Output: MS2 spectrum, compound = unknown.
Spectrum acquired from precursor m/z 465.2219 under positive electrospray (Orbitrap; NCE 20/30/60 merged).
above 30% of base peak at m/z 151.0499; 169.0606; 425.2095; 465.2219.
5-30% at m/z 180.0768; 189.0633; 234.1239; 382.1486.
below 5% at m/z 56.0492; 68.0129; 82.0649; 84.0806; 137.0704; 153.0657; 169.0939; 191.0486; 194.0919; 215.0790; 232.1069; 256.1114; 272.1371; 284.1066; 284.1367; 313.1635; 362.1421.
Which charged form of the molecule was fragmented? [M+H]+
Which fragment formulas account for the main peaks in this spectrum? 425.2095 C22H26FN6O2+; 234.1239 C12H16N3O2+; 151.0499 C7H7N2O2+
Give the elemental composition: C22H27F3N6O2
Identify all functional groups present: amide; tertiary amine; aniline nitrogen; pyridine; piperidine; piperazine; pyrazole
Annotation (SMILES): O=C(c1cc2n(n1)CCCO2)N1CCC(N2CCN(c3ccc(C(F)(F)F)cn3)CC2)CC1
